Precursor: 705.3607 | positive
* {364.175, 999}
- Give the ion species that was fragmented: [2M+Na]+
- What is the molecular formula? C18H23N5O2
- Instrument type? Bruker timsTOF Pro 2
- Energy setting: 20 eV
- CCS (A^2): 271.3
